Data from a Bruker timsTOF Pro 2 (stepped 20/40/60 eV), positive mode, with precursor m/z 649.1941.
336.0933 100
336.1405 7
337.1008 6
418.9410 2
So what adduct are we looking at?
[2M+Na]+
Q: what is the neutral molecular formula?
C14H14F3N3O2
Give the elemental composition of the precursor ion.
C28H28F6N6NaO4+
